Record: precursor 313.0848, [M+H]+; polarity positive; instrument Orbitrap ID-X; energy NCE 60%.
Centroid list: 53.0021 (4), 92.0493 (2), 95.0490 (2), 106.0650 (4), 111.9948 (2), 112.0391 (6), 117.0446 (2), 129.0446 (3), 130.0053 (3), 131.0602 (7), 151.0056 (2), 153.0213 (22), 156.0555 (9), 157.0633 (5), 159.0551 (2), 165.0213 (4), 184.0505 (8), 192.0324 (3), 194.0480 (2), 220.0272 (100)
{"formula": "C16H13ClN4O", "smiles": "Cc1c(C(=O)Nc2ccccc2)cnn1-c1cccnc1Cl"}
